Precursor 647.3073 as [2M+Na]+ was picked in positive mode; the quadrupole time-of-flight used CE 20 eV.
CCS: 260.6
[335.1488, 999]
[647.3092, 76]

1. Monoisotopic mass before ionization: 312.1586
2. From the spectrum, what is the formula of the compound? C17H20N4O2
3. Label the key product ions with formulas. 335.1488 C17H20N4NaO2+
4. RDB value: 10
